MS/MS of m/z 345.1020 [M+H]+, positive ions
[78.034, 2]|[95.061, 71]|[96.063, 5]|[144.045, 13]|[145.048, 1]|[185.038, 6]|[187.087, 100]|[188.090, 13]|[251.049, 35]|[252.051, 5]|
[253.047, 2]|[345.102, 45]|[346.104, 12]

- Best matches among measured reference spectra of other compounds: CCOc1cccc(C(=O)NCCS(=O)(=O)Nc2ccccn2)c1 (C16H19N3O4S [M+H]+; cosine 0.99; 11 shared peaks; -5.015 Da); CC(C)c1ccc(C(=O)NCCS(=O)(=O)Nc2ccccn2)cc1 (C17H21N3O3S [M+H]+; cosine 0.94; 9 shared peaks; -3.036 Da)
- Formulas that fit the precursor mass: C14H10F2N8O (+0.5 ppm), C16H16N4O3S (+1.2 ppm), C12H19ClF6O2 (-8.9 ppm); 94 CHNOPSFCl formulas within 10 ppm
- What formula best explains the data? C16H16N4O3S
- Determine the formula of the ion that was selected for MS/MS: C16H17N4O3S+
- Propose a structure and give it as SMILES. N#CCc1cccc(C(=O)NCCS(=O)(=O)Nc2ccccn2)c1
- MS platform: Bruker timsTOF Pro 2
- CE: 20 eV
- Collision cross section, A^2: 176.5
